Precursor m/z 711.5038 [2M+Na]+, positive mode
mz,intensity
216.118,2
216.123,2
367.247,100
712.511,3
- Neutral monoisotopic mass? 344.2576
- Which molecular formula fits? C20H32N4O
- What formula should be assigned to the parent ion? C40H64N8NaO2+
- Fragment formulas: 367.247 C20H32N4NaO+
- Instrument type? Bruker timsTOF Pro 2
- CE: 20/40/60 eV combined
- CCS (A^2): 268.6
